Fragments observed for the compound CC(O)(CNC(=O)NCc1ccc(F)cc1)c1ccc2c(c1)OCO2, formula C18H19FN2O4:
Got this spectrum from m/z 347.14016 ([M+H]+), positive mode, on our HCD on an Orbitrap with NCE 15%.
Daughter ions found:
mass	height	ion
109.04479	19	C7H6F+
178.08632	100	C10H12NO2+
232.04259	19
286.12338	2	C17H17FNO2+
329.12952	96	C18H18FN2O3+
